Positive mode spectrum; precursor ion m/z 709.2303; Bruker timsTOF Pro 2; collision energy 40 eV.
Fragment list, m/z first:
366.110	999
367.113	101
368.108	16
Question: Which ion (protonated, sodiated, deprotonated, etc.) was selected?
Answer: [2M+Na]+
Question: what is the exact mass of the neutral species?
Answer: 343.1202
Question: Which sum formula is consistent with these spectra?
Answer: C14H21N3O5S
Question: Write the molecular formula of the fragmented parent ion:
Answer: C28H42N6NaO10S2+
